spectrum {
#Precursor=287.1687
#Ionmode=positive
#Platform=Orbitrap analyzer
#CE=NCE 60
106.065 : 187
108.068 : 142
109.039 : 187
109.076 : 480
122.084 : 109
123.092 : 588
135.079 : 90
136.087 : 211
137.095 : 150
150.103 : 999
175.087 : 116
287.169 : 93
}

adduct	[M+H]+
neutral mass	286.1605
precursor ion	C13H21F2N4O+
fragments	150.103 C8H12N3+, 137.095 C7H11N3+, 136.087 C7H10N3+, 109.076 C6H9N2+, 108.068 C6H8N2+
formula	C13H20F2N4O
rdbe	5
groups	alcohol; tertiary amine; aniline nitrogen; piperazine; pyrimidine
smiles	CCc1cc(N2CCN(CC(F)(F)CO)CC2)ncn1
